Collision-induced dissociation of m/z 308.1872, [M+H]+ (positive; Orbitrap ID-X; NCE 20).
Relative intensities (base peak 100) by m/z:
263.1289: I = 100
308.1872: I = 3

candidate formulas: C18H21N5 (+0.7 ppm), C10H22F5N5 (+1.3 ppm), C15H30FNS2 (-1.5 ppm), C15H22FN5O (-3.0 ppm); 6 CHNOPSFCl formulas within 5 ppm
formula: C18H21N5
smiles: Cc1ccc(C(CNc2ncnc3ncccc23)N(C)C)cc1
